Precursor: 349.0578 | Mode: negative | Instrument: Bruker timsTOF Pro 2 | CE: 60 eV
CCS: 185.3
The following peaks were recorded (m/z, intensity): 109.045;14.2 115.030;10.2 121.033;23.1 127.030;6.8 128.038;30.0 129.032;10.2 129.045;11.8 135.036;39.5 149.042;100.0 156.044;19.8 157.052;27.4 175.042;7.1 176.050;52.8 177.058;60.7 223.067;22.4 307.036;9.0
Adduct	[M-H]-
Formula	C15H12F2N4O2S
Smiles	Cc1ccc(S(=O)(=O)Nc2cc(-c3nc[nH]n3)ccc2F)cc1F
Name	3-fluoro-N-[2-fluoro-5-(1H-1,2,4-triazol-3-yl)phenyl]-4-methylbenzene-1-sulfonamide
